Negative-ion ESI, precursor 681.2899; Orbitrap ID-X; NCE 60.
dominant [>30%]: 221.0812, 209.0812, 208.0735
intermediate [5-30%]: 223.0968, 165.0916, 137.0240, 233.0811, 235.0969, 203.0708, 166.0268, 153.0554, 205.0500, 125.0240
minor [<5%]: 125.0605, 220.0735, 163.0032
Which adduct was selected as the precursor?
[M-H]-
Which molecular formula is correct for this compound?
C37H46O12
Candidate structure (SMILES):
C(c1c(O)c(Cc2c(O)c(C)c(OC)c(C(=O)CCC)c2O)c(O)c(C(=O)C(C)CC)c1O)c1c(O)c(C)c(OC)c(C(=O)CCC)c1O
Compound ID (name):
Agrimol B
